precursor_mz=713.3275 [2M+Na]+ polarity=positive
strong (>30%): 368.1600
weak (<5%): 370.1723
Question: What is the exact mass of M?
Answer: 345.1689
Question: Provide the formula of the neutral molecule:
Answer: C18H23N3O4
Question: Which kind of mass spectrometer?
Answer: Bruker timsTOF Pro 2
Question: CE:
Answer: 60 eV
Question: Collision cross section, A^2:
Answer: 249.5
